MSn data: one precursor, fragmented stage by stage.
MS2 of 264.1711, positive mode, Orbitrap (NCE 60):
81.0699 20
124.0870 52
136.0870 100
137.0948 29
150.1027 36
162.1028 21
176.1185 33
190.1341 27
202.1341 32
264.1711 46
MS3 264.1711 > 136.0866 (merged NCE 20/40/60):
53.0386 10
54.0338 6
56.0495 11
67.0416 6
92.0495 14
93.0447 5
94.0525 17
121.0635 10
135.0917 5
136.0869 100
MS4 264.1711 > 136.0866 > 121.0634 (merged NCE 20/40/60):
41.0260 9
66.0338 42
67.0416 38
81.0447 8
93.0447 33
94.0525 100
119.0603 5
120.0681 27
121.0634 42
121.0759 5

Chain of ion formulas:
C14H22N3O2+ -(C7H12O2)-> C7H10N3+ -(CH3)-> C6H7N3+
{"adduct": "[M+H]+", "formula": "C14H21N3O2", "smiles": "CCc1cc(N2CCCC(CCC(=O)O)C2)ncn1"}
